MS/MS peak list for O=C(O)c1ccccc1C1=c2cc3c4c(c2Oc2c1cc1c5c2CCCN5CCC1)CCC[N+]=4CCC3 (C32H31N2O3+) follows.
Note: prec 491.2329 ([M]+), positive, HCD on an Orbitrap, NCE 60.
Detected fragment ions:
98.0596: 2%; 463.2019: 9%; 491.2331: 100%
